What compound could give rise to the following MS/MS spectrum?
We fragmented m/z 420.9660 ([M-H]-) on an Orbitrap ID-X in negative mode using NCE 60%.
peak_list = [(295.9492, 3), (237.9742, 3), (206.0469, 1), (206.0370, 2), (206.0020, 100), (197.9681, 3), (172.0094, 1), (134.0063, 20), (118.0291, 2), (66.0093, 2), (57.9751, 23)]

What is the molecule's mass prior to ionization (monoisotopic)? 421.9733
Precursor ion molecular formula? C16H10ClN4O2S3-
Which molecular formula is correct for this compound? C16H11ClN4O2S3
Total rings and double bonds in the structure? 13
What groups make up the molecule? sulfonamide, thioether, benzene ring, aryl chloride
Molecular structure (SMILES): O=S1(=O)N=C(Nc2nnc(SCc3ccccc3Cl)s2)c2ccccc21
Name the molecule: N-{5-[(2-chlorobenzyl)sulfanyl]-1,3,4-thiadiazol-2-yl}-1,2-benzothiazol-3-amine 1,1-dioxide
